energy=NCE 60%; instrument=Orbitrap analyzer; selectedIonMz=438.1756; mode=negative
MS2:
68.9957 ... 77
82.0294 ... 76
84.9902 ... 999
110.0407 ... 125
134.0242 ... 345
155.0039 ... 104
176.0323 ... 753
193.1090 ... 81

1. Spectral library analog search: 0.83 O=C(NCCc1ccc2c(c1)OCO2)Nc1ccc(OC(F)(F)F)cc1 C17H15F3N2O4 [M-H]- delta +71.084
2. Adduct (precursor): [M-H]-
3. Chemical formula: C20H24F3N5O3
4. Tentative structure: Cn1nc(C2CCN(CC(=O)Nc3ccc(OC(F)(F)F)cc3)CC2)n(C2CC2)c1=O
